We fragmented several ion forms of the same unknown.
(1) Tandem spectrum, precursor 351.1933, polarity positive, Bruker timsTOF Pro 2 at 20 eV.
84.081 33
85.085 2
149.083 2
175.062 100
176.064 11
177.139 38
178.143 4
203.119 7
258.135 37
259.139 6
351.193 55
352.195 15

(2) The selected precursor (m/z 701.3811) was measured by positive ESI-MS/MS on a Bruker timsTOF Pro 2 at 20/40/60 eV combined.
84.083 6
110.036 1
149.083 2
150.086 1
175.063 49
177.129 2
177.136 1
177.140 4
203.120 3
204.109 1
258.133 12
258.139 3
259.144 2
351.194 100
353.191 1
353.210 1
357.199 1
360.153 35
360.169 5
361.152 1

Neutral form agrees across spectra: 350.1860 from 351.1933 as [M+H]+, 350.1869 from 701.3811 as [2M+H]+.
FORMULA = C19H22N6O
FRAGMENTS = from the [2M+H]+ precursor, 351.194 C19H23N6O+; 258.133 C13H16N5O+; 177.140 C11H17N2+; 175.063 C8H7N4O+
SMILES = Cn1cc(-c2n[nH]cc2C(=O)N2CCCC(Nc3ccccc3)C2)cn1
